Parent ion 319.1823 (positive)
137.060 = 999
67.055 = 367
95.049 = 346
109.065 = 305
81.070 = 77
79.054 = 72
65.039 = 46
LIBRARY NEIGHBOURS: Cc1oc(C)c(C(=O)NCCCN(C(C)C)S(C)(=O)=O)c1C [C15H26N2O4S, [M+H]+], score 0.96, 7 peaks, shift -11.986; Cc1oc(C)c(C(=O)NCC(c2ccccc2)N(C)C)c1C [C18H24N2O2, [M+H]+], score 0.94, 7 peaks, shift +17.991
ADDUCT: [M+H]+
FORMULA: C18H23FN2O2
PRECURSOR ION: C18H24FN2O2+
FRAGMENTS: 137.060 C8H9O2+; 109.065 C7H9O+; 95.049 C6H7O+; 81.070 C6H9+; 79.054 C6H7+; 67.055 C5H7+; 65.039 C5H5+
GROUPS: amide, tertiary amine, benzene ring, furan, aryl fluoride
SMILES: Cc1oc(C)c(C(=O)NCC(c2cccc(F)c2)N(C)C)c1C
INSTRUMENT: Bruker timsTOF Pro 2
COLLISION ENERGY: 60 eV
CCS: 179.3
